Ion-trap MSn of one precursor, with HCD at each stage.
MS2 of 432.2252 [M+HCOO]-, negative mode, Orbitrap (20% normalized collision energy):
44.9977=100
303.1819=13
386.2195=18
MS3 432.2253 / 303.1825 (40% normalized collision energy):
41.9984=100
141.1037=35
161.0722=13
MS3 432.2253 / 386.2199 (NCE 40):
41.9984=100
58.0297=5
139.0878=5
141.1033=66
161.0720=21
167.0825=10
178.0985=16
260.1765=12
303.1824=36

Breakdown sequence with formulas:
C21H30N5O5-, minus C5H7NO3 gives C16H23N4O2-
C21H30N5O5-, minus CH2O2 gives C20H28N5O3-
Elemental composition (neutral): C20H29N5O3. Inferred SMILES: Cn1cncc1C1C(C(=O)N2CCCC(CC(N)=O)C2)CCC(=O)N1C1CC1.
